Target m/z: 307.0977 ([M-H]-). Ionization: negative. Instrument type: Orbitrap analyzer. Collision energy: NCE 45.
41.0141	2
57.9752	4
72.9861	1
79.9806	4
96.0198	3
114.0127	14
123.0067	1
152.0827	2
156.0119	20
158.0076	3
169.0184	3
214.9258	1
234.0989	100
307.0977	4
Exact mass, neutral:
308.1055
Which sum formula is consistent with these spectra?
C12H16N6O2S
Assigned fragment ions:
114.0127 C3H4N3S-
2D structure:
Cc1nnc(NC(=O)Cn2nc3n(c2=O)CCCCC3)s1
